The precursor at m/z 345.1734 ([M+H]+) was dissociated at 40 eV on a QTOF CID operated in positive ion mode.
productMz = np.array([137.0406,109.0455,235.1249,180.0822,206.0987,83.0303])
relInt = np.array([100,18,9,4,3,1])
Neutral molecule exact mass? 344.1649. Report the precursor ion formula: C18H22FN4O2+. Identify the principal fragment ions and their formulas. 235.1249 C13H16FN2O+; 180.0822 C10H11FNO+; 137.0406 C8H6FO+; 109.0455 C7H6F+. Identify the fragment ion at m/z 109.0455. C7H6F+. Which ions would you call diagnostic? 109.0455 = fluorobenzyl. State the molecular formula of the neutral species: C18H21FN4O2. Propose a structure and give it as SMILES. Cc1ccc(F)cc1C(=O)N1CCN(Cc2noc(C3CC3)n2)CC1. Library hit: 1-[(5-cyclopropyl-1,2,4-oxadiazol-3-yl)methyl]-4-(5-fluoro-2-methylbenzoyl)piperazine.
